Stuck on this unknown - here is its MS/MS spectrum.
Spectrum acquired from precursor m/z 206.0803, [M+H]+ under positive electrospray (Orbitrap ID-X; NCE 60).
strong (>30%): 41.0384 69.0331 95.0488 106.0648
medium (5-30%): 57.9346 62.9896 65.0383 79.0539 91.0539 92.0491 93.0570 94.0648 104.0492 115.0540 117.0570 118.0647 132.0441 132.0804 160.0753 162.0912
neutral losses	CH2O2 (formic acid (or H2O + CO)) to 160.0753
formula	C11H11NO3
smiles	O=C(O)c1ccc(N2CCCC2=O)cc1
